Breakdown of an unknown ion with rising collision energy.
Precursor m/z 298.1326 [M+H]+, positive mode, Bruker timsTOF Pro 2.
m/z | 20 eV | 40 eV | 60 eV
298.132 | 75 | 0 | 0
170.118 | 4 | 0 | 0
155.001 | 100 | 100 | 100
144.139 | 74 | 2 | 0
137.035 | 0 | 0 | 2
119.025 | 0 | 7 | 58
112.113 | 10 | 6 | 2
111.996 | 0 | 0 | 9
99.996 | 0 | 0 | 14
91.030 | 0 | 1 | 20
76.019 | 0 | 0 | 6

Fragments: 155.001 C6H4ClN2O+; 144.139 C8H18NO+; 119.025 C6H3N2O+
Formula: C14H20ClN3O2
Smiles: O=C(Nc1cncc(Cl)c1)N1CCC(C)(COC)CC1
Name: N-(5-chloropyridin-3-yl)-4-(methoxymethyl)-4-methylpiperidine-1-carboxamide
